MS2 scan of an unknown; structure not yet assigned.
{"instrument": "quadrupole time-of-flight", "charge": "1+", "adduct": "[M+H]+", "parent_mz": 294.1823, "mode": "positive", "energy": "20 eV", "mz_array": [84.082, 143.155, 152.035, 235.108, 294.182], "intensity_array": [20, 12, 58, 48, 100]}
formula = C15H23N3O3
smiles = C1(NC(C)C)CCCN(C(=O)c2c[nH]c(=O)cc2OC)C1
name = 4-methoxy-5-{3-[(propan-2-yl)amino]piperidine-1-carbonyl}-1,2-dihydropyridin-2-one
